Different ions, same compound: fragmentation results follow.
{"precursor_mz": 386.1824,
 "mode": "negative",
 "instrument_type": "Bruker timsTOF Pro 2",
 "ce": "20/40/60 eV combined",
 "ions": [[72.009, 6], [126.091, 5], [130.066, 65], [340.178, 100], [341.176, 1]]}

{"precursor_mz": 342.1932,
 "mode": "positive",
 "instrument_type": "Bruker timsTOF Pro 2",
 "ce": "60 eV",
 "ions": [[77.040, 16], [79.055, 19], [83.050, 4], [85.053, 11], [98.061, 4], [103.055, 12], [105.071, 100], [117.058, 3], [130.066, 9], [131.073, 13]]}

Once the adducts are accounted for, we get 341.1842 from 386.1824 as [M+HCOO]-, 341.1859 from 342.1932 as [M+H]+.
Molecular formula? C18H23N5O2
Exercise: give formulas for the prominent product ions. from the [M+HCOO]- precursor, 340.178 C18H22N5O2-, 130.066 C9H8N-, 126.091 C7H12NO-
What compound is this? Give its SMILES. Cc1ccccc1Cc1nnn(CC(=O)N2CCOCC2C2CC2)n1
Compound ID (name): 1-(3-cyclopropylmorpholin-4-yl)-2-{5-[(2-methylphenyl)methyl]-2H-1,2,3,4-tetrazol-2-yl}ethan-1-one
